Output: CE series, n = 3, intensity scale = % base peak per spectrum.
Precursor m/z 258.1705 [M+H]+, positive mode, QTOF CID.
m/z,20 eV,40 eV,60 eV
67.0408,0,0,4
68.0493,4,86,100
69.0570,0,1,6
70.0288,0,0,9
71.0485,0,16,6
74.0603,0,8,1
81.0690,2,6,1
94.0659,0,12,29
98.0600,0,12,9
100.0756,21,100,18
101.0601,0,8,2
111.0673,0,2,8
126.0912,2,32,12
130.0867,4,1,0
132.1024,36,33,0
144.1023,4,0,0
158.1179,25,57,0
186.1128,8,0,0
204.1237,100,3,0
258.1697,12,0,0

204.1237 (C9H18NO4+) is most intense at low collision energy but is overtaken by 68.0493 (C4H6N+) at high collision energy.
{"fragments": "204.1237 C9H18NO4+; 158.1179 C8H16NO2+; 132.1024 C6H14NO2+; 126.0912 C7H12NO+; 100.0756 C5H10NO+; 98.0600 C5H8NO+; 94.0659 C6H8N+; 71.0485 C4H7O+", "formula": "C13H23NO4", "smiles": "COC1CN(C(=O)C(C)OCC2CC2)CC1OC"}
